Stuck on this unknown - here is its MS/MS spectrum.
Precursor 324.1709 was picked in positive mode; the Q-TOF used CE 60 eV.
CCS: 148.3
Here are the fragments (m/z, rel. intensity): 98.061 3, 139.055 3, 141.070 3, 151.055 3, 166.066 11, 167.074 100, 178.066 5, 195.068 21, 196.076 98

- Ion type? [M+H]+
- Deduce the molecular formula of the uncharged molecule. C19H21N3O2
- Assigned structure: O=C(NC1COC2(CNC2)C1)c1ccccc1Nc1ccccc1
- Known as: N-{5-oxa-2-azaspiro[3.4]octan-7-yl}-2-(phenylamino)benzamide
